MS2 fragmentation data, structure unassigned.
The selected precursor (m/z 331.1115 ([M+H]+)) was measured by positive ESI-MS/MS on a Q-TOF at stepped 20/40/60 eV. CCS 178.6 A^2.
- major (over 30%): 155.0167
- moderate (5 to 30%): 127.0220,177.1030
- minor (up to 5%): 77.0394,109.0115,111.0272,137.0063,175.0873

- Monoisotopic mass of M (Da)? 330.1038
- Assign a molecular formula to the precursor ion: C17H19N2O3S+
- Identify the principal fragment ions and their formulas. 177.1030 C10H13N2O+, 155.0167 C7H7O2S+, 137.0063 C7H5OS+, 127.0220 C6H7OS+, 109.0115 C6H5S+
- m/z 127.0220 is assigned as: C6H7OS+
- Loss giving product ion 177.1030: C7H6O2S
- Hallmark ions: 77.0394 = phenyl
- What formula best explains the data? C17H18N2O3S
- Count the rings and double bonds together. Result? 10
- Structural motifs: carboxylic acid, lactam, tertiary amine, benzene ring, piperazine, thiophene
- Structure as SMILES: Cc1sc(C(=O)O)cc1CN1CCNC(=O)C1c1ccccc1
